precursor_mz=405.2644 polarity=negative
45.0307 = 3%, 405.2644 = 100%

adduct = [M-H]-
neutral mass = 406.2719
formula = C24H38O5
instrument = Orbitrap ID-X
collision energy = NCE 20%
